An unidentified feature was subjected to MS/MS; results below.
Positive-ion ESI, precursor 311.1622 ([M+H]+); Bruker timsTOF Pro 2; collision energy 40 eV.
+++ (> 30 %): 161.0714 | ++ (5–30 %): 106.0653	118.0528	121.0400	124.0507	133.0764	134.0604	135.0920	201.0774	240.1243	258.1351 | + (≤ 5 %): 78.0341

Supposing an [M+H]+ ion, M works out to 311.1622 - 1.0073 = 310.1549 Da.
Candidate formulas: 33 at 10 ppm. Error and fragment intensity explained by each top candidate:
C13H19FN6O2 -1.4 ppm, 87%
C16H18N6O +2.3 ppm, 100%
C15H22N2O5 +6.6 ppm, 94%
Assigned: C16H18N6O; ppm error +2.3; rings + double bonds 11.
The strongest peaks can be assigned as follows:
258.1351 C13H16N5O+, loss of C3H3N
161.0714 C9H9N2O+, loss of C7H10N4
135.0920 C8H11N2+, loss of C8H8N4O
133.0764 C8H9N2+, loss of C8H10N4O
118.0528 C7H6N2+, loss of C9H13N4O
Annotated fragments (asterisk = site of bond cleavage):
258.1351 *n1nc(C)cc1NC(=O)c1ccc(NC2CC2)nc1
161.0714 *C(=O)c1ccc(NC2CC2)nc1
135.0920 *c1ccc(NC2CC2)nc1
133.0764 *c1ccc(NC2CC2)nc1
Output: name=N-[1-(2-cyanoethyl)-3-methyl-1H-pyrazol-5-yl]-6-(cyclopropylamino)pyridine-3-carboxamide; formula=C16H18N6O; smiles=c1(NC2CC2)ccc(C(=O)Nc2cc(C)nn2CCC#N)cn1
Caveat: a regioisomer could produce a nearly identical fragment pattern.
